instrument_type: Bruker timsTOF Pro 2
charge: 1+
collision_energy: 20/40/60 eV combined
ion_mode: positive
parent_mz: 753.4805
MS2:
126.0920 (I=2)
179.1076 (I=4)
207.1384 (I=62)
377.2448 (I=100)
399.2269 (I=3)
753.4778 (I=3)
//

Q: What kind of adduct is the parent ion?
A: [2M+H]+
Q: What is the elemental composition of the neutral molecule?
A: C21H32N2O4
Q: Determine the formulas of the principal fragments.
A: 377.2448 C21H33N2O4+, 207.1384 C13H19O2+, 179.1076 C11H15O2+
Q: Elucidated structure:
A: CCOc1ccc(C(C)(C)C(=O)NC2CCC(=O)NC2(C)C)cc1OCC
Q: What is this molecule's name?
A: 2-(3,4-diethoxyphenyl)-N-(2,2-dimethyl-6-oxopiperidin-3-yl)-2-methylpropanamide
